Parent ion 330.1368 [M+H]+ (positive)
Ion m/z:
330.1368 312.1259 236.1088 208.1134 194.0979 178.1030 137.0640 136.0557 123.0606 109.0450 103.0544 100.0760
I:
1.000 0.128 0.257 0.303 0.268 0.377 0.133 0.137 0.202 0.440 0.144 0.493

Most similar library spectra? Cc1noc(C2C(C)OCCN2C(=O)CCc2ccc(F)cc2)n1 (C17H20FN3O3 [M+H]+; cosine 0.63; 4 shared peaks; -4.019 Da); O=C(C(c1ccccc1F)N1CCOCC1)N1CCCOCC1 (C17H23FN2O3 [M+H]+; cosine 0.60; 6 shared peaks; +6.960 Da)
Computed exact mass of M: 329.1288
Which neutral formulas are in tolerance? C10H22Cl2FN7 (-0.8 ppm), C16H16FN5O2 (+2.2 ppm), C13H22F3NO3S (+6.9 ppm), C19H23NS2 (+7.1 ppm); 45 CHNOPSFCl formulas within 10 ppm
State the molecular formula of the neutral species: C16H16FN5O2
Which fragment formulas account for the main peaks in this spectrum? 178.1030 C11H13FN+; 109.0450 C7H6F+; 100.0760 C5H10NO+
Can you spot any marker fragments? 109.0450 = fluorobenzyl; 100.0760 = methylene-morpholinium
Annotated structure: CC1CN(C(=O)Cn2cnc(C#N)n2)CC(c2ccc(F)cc2)O1
Which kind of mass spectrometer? Bruker timsTOF Pro 2
CE: stepped 20/40/60 eV
CCS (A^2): 188.3
